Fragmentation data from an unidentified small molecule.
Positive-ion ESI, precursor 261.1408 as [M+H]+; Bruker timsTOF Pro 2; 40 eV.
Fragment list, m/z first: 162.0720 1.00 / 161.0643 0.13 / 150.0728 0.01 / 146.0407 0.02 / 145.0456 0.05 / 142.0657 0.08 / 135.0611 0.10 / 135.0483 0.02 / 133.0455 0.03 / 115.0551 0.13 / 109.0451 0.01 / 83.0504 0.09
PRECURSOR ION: C15H18FN2O+
FRAGMENTS: 162.0720 C10H9FN+, 161.0643 C10H8FN+, 145.0456 C10H6F+, 83.0504 C5H7O+
FORMULA: C15H17FN2O
RDBE: 8
SMILES: CC1CC1C(=O)NCCc1c[nH]c2cc(F)ccc12
